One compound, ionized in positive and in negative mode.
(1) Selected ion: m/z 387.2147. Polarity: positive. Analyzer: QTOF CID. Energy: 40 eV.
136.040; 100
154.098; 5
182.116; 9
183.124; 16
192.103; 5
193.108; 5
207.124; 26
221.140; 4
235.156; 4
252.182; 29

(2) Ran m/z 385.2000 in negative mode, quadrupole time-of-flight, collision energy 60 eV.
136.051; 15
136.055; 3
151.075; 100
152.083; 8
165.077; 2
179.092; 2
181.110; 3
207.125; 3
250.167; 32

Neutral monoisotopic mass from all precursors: 386.2074 from 387.2147 as [M+H]+, 386.2073 from 385.2000 as [M-H]-.
Q: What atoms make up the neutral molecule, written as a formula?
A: C19H26N6O3
Q: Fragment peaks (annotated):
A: from the [M+H]+ precursor, 252.182 C12H22N5O+, 207.124 C10H15N4O+, 193.108 C9H13N4O+, 183.124 C8H15N4O+, 136.040 C7H6NO2+
Q: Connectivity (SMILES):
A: Cc1ccnc(O)c1C(=O)N1CCC(N(C)Cc2cc(=O)[nH]c(N(C)C)n2)C1
